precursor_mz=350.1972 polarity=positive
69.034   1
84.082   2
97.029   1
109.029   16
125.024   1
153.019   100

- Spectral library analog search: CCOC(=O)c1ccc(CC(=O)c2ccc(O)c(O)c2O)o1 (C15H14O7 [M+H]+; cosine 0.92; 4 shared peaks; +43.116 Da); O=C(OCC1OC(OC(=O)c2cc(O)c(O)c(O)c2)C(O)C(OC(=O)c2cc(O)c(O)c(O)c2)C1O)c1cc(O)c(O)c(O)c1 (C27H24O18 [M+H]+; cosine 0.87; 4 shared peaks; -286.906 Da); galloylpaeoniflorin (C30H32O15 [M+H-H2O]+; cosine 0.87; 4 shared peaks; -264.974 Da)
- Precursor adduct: [M+H]+
- Formula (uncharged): C19H27NO5
- Fragment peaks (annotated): 153.019 C7H5O4+; 109.029 C6H5O2+
- Telltale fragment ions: 84.082 = tetrahydropyridinium (piperidine type)
- Elucidated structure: Cc1cc(C(=O)N2CCC(OC3CCC(C)CC3)CC2)oc1C(=O)O
- Instrument: Bruker timsTOF Pro 2
- Collision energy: 60 eV
- CCS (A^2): 192.3
